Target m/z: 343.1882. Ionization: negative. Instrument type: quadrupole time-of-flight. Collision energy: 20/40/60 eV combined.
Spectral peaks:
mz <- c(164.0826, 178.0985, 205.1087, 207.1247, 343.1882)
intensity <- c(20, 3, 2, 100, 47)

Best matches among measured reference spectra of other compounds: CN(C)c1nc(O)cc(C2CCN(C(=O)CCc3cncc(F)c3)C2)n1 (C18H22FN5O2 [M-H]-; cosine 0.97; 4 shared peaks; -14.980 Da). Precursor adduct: [M-H]-. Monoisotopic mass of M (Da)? 344.1961. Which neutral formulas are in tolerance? C17H24N6O2 (-1.7 ppm), C10H29FN8S2 (+4.1 ppm), C14H27F3N2O4 (+9.3 ppm); 38 CHNOPSFCl formulas within 10 ppm. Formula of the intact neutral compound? C17H24N6O2. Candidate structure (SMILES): Cc1cc(C)n(CC(=O)N2CCC(c3cc(O)nc(N(C)C)n3)C2)n1.
